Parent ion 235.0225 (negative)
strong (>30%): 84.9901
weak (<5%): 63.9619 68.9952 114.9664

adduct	[M-H]-
formula	C9H7F3O4
fragments	84.9901 CF3O-
smiles	O=C(O)C(O)c1cccc(OC(F)(F)F)c1
instrument	Orbitrap ID-X
collision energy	NCE 60%
